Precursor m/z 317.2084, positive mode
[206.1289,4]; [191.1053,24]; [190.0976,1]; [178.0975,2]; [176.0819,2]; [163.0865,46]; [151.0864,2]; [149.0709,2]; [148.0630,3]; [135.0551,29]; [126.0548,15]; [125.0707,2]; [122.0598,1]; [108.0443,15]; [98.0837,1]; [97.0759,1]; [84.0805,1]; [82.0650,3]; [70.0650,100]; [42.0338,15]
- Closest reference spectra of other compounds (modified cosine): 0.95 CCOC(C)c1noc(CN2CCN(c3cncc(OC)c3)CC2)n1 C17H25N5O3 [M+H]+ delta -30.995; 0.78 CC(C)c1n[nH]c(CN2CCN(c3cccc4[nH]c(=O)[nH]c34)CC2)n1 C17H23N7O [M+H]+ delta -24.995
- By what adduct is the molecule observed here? [M+H]+
- Assigned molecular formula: C16H24N6O
- Exercise: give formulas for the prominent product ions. 163.0865 C9H11N2O+, 135.0551 C7H7N2O+, 70.0650 C4H8N+
- Elucidated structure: C(c1nnc(C)n1CC)N1CCN(c2cncc(OC)c2)CC1
- Instrument: Orbitrap ID-X
- Which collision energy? NCE 60%
